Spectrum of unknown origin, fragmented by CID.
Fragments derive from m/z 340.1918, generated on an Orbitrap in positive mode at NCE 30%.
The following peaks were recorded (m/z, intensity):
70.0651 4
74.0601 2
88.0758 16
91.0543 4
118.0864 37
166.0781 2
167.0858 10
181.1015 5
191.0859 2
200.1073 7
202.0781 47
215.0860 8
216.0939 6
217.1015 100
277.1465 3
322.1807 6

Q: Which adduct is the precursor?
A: [M+H]+
Q: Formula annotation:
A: C21H25NO3
Q: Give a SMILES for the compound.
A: OCCN(CC#CCC(O)(c1ccccc1)c1ccccc1)CCO
Q: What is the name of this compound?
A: 5-[bis(2-hydroxyethyl)amino]-1,1-diphenylpent-3-yn-1-ol
